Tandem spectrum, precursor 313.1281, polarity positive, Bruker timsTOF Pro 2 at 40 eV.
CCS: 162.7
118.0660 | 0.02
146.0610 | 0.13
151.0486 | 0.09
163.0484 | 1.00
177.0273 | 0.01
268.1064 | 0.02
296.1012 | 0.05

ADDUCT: [M+H]+
FORMULA: C14H15F3N4O
GROUPS: amide; aniline nitrogen; benzene ring; imidazole; trifluoromethyl
SMILES: C(F)(F)(F)Cn1ccnc1CNc1c(C)cccc1C(N)=O
